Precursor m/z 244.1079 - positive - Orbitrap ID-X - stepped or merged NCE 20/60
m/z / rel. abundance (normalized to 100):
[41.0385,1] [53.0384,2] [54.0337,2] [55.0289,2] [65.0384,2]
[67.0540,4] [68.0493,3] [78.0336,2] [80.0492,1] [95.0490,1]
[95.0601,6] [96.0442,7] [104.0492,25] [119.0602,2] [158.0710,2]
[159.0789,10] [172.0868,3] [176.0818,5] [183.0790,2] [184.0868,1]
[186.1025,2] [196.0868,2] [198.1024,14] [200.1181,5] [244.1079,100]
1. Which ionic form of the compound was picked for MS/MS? [M+H]+
2. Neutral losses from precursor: CO2 (carbon dioxide) to 200.1181, CH2O2 (formic acid (or H2O + CO)) to 198.1024
3. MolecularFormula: C13H13N3O2
4. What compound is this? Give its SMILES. OC(=O)C1CCc2nnc(-c3ccccc3)n2C1
